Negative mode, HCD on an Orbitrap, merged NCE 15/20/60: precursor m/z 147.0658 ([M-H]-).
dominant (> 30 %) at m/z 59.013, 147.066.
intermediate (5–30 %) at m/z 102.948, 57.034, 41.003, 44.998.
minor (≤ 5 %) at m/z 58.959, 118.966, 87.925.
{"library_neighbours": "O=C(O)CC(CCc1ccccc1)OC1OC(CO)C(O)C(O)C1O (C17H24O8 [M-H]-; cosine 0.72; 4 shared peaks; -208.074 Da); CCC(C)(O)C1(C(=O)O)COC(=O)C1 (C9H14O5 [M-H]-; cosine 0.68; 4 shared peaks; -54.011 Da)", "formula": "C6H12O4", "fragments": "59.013 C2H3O2-, 57.034 C3H5O-, 44.998 CHO2-, 41.003 C2HO-", "class": "Lipids and lipid-like molecules > Fatty Acyls > Fatty acids and conjugates", "np_class": "Fatty acids / Fatty Acids and Conjugates", "name": "mevalonic acid", "smiles": "CC(O)(CCO)CC(=O)O"}
